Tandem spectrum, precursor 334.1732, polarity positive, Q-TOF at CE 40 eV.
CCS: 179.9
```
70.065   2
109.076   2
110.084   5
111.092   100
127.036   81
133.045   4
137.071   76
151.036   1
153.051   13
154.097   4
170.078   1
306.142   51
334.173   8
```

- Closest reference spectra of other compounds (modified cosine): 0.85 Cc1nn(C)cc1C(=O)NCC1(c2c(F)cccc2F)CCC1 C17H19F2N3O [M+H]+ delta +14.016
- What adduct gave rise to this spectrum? [M+H]+
- Predicted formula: C18H21F2N3O
- Main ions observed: 306.142 C16H18F2N3O+, 154.097 C7H12N3O+, 153.051 C9H7F2+, 137.071 C7H9N2O+, 133.045 C9H6F+, 127.036 C7H5F2+, 111.092 C6H11N2+, 110.084 C6H10N2+
- Groups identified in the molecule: amide; benzene ring; pyrazole; aryl fluoride
- Candidate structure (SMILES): Cc1nn(C)c(C)c1C(=O)NCC1(c2c(F)cccc2F)CCC1
- Assigned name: N-{[1-(2,6-difluorophenyl)cyclobutyl]methyl}-1,3,5-trimethyl-1H-pyrazole-4-carboxamide
